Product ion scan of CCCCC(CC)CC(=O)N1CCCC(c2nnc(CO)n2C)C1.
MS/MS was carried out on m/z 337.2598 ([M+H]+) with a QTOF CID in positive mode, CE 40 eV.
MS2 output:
'197.140' '100' | '168.114' '77' | '140.082' '13' | '128.082' '7' |
'180.114' '6' | '319.251' '2'
